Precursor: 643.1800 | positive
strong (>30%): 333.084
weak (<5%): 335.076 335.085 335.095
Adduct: [2M+Na]+
Formula: C15H16F2N2OS
Fragments: 333.084 C15H16F2N2NaOS+
Instrument: Bruker timsTOF Pro 2
Collision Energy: 20 eV
Ccs: 241.0
